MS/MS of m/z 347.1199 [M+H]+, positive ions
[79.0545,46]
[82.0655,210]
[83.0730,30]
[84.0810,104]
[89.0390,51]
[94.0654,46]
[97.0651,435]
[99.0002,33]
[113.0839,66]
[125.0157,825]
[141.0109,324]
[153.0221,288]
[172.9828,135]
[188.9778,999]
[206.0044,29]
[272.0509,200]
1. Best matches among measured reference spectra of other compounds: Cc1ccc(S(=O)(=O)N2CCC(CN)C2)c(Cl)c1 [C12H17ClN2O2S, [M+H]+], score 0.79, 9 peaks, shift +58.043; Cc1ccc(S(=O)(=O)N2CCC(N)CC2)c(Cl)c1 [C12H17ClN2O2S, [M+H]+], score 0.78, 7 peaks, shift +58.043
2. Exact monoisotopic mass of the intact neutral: 346.1118
3. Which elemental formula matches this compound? C15H23ClN2O3S
4. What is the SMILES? Cc1ccc(S(=O)(=O)NCC2(N(C)C)CCOCC2)c(Cl)c1
5. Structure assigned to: 2-chloro-N-{[4-(dimethylamino)oxan-4-yl]methyl}-4-methylbenzene-1-sulfonamide
6. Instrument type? Bruker timsTOF Pro 2
7. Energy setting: 40 eV
8. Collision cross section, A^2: 177.3
